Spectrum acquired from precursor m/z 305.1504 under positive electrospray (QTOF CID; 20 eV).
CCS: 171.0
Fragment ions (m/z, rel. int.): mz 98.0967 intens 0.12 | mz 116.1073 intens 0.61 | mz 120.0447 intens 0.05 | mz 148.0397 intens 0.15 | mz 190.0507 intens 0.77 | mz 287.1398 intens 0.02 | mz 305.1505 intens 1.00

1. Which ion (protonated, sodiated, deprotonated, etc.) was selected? [M+H]+
2. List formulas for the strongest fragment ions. 190.0507 C10H8NO3+, 148.0397 C8H6NO2+, 116.1073 C6H14NO+
3. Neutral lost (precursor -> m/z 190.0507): C6H13NO
4. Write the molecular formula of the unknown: C16H20N2O4
5. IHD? 8
6. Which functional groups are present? amide, lactam, alcohol, benzene ring, piperidine
7. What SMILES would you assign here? CC1CN(C(=O)CC2Oc3ccccc3NC2=O)CCC1O
